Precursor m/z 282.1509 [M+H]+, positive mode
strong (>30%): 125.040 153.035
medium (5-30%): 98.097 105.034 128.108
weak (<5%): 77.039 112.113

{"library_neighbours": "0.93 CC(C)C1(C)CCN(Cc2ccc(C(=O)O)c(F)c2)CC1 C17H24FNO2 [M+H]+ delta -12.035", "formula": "C15H20FNO3", "diagnostic_ions": "105.034 = benzoyl", "smiles": "O=C(O)c1ccc(CN2CCCCCC2CO)cc1F", "name": "2-fluoro-4-{[2-(hydroxymethyl)azepan-1-yl]methyl}benzoic acid", "instrument": "Bruker timsTOF Pro 2", "collision_energy": "40 eV", "ccs": "167.0"}
